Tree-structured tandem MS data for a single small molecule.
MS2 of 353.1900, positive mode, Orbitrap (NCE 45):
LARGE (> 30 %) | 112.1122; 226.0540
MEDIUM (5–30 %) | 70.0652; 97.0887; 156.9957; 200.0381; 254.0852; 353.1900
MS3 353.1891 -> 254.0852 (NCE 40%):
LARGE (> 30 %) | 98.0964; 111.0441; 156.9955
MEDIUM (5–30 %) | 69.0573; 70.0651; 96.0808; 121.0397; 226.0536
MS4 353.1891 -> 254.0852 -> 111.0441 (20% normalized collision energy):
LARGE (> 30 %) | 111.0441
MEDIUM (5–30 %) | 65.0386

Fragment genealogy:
C18H29N2O3S+ -(C6H13N)-> C12H16NO3S+
- which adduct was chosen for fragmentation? [M+H]+
- Which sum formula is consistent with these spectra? C18H28N2O3S
- Compound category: Benzene and substituted derivatives / Benzenesulfonamides
- Predicted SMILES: CC1CCN(CCC2CCCN2S(=O)(=O)c2cccc(O)c2)CC1
